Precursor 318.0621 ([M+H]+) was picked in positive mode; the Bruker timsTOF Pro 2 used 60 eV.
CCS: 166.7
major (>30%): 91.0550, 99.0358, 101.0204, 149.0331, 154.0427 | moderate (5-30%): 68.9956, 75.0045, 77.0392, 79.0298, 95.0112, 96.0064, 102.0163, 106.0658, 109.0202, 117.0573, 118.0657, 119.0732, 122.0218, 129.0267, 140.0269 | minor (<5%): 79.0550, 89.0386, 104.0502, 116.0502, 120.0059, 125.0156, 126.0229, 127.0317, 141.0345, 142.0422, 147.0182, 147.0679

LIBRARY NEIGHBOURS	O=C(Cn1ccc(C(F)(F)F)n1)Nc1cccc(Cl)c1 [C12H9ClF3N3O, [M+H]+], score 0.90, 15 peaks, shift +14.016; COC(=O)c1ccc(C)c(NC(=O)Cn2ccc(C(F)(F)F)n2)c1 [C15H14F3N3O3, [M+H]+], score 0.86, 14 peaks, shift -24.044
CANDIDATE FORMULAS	C13H11ClF3N3O (+1.7 ppm), C11H8ClN9O (+2.5 ppm), C13H13F2NO4S (+4.7 ppm), C12H11N7S2 (+9.7 ppm); 65 CHNOPSFCl formulas within 10 ppm
FORMULA	C13H11ClF3N3O
FRAGMENTS	149.0331 C5H4F3N2+, 142.0422 C7H9ClN+, 119.0732 C8H9N+, 118.0657 C8H8N+, 117.0573 C8H7N+, 109.0202 C5H2FN2+, 99.0358 C4H4FN2+, 68.9956 CF3+
SMILES	c1c(C)ccc(NC(=O)Cn2ccc(C(F)(F)F)n2)c1Cl
NAME	N-(2-chloro-4-methylphenyl)-2-[3-(trifluoromethyl)-1H-pyrazol-1-yl]acetamide
